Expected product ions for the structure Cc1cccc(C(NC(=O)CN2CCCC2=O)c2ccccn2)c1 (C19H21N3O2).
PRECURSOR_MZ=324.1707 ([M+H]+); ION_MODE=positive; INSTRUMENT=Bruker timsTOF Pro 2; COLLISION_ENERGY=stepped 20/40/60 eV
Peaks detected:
182.098	100	C13H12N+
167.074	68	C12H9N+
324.171	17	C19H22N3O2+
181.089	7	C13H11N+
98.060	5	C5H8NO+
180.082	3	C13H10N+
126.056	2	C6H8NO2+
Ion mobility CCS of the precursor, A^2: 178.4
